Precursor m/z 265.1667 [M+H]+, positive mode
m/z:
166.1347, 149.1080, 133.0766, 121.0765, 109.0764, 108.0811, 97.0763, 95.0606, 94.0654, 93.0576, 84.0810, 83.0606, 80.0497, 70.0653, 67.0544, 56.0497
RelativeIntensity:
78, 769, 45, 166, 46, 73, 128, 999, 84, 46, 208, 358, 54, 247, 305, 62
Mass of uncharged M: 264.1586
Best-fit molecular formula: C13H20N4O2
Determine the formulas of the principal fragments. 149.1080 C9H13N2+, 95.0606 C5H7N2+, 83.0606 C4H7N2+
Motif-indicating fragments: 84.0810 = tetrahydropyridinium (piperidine type)
Groups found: amide; piperidine; pyrazole
Please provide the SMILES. CC(=O)NCC(=O)N1CCCCC1c1ccnn1C
Instrument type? Orbitrap ID-X
Which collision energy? NCE 60
